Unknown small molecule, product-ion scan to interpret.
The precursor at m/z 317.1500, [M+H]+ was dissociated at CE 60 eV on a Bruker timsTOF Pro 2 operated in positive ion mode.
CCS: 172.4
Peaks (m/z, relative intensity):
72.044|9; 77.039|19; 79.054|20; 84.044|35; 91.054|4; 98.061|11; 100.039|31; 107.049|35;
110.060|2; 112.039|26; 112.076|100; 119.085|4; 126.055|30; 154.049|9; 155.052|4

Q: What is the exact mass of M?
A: 316.1423
Q: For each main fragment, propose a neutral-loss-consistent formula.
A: 126.055 C6H8NO2+; 112.076 C6H10NO+; 112.039 C5H6NO2+; 107.049 C7H7O+; 100.039 C4H6NO2+; 84.044 C4H6NO+; 79.054 C6H7+; 77.039 C6H5+
Q: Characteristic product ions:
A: 91.054 = benzyl/tropylium, 77.039 = phenyl
Q: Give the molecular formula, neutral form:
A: C17H20N2O4
Q: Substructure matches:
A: amide; imide; benzene ring
Q: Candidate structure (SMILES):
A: O=C(CCN1C(=O)CCC1=O)N1Cc2ccccc2OC(C)C1
